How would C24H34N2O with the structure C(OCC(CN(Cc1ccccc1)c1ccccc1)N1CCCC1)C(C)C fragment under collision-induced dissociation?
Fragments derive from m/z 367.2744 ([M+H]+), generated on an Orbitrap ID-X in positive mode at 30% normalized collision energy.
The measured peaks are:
peak_mz:84.0804 | intensity:100 | annotation:C5H10N+; peak_mz:91.0539 | intensity:5 | annotation:C7H7+; peak_mz:110.0960 | intensity:2 | annotation:C7H12N+; peak_mz:184.1692 | intensity:78 | annotation:C11H22NO+; peak_mz:196.1117 | intensity:12 | annotation:C14H14N+
